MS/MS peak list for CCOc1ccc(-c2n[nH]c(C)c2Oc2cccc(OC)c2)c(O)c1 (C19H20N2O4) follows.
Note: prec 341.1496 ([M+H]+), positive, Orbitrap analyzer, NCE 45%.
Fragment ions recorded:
```text
122.0233=7,
147.0438=24,
148.0391=5,
161.0592=9,
161.0713=9 (C9H9N2O+),
162.0675=6,
175.0753=9,
189.0658=6 (C10H9N2O2+),
190.0736=100 (C10H10N2O2+),
218.1053=67 (C12H14N2O2+),
242.0815=7,
341.1498=8 (C19H21N2O4+)
```
